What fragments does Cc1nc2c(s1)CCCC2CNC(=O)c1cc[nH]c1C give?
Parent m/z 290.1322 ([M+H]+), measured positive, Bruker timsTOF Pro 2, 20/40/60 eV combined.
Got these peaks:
small, ≤ 5 %: 80.0508 [C5H6N+]	91.0556	154.0696 [C8H12NS+] | medium, 5–30 %: 125.0428 [C7H9S+]	209.0752 [C10H13N2OS+] | large, > 30 %: 108.0456 [C6H6NO+]	166.0694 [C9H12NS+]	183.0961 [C9H15N2S+]	290.1326 [C15H20N3OS+]
